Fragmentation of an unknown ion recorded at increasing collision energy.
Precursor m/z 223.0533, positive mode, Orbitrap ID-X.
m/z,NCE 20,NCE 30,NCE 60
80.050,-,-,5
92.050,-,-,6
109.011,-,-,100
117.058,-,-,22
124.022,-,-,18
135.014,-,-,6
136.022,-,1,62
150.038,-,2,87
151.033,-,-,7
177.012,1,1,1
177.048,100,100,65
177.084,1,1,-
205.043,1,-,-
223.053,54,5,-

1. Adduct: [M+H]+
2. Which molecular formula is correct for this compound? C10H10N2O2S
3. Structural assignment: Cc1nc(-c2cc(C(=O)O)n(C)c2)cs1
